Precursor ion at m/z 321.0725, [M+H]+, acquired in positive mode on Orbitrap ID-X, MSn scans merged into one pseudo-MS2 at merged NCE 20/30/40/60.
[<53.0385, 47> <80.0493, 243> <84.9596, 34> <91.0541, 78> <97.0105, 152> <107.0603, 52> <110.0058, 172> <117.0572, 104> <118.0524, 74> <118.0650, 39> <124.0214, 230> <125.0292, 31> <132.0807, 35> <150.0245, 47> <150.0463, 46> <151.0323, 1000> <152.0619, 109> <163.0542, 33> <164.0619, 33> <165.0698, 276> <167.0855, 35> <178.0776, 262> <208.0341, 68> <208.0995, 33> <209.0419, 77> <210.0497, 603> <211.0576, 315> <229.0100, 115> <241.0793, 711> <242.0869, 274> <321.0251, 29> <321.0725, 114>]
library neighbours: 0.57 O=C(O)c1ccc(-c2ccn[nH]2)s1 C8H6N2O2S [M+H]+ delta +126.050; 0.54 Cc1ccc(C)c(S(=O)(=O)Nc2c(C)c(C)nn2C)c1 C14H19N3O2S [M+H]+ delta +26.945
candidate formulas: C15H16N2O2S2 (-0.3 ppm), C13H18FO4PS (+1.5 ppm), C14H12N2O7 (+2.4 ppm), C17H17ClO2S (+4.5 ppm), C8H13FN8OS2 (+4.5 ppm); 44 CHNOPSFCl formulas within 5 ppm
formula: C15H16N2O2S2
precursor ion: C15H17N2O2S2+
groups: sulfonamide, benzene ring, thiophene
smiles: Cc1ccccc1C1CC(c2cccs2)=NN1S(C)(=O)=O
